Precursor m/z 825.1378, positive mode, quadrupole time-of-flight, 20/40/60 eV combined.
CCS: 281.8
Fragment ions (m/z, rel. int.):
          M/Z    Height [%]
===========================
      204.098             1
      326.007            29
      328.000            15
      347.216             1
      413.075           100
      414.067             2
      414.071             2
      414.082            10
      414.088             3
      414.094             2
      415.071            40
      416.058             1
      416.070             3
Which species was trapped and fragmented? [2M+H]+
Determine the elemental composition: C18H18ClFN2O4S
